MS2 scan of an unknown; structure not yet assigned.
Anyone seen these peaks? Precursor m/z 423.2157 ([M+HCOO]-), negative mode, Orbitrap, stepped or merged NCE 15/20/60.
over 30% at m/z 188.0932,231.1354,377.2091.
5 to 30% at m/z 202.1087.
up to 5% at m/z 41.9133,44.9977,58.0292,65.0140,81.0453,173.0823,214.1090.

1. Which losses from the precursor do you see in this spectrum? CH2O2 (formic acid from the adduct) to 377.2091
2. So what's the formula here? C21H26N6O
3. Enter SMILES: Cc1nc(NCCNC(=O)CCCc2ccccc2)cc(-n2ccnc2C)n1
